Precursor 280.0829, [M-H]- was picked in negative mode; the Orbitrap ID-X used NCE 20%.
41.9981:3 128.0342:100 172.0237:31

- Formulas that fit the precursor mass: C13H15NO6 (+0.9 ppm), C9H12ClN9 (-0.9 ppm), C11H15ClF3N3 (-1.7 ppm), C14H19NOS2 (-2.2 ppm); 11 CHNOPSFCl formulas within 5 ppm
- Provide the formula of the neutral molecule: C13H15NO6
- Note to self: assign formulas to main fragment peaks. 41.9981 CNO-
- What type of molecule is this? Amino acids, peptides, and analogues
- What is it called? N-[(Benzyloxy)carbonyl]glutamic acid
- Report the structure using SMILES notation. O=C(O)CCC(NC(=O)OCc1ccccc1)C(=O)O
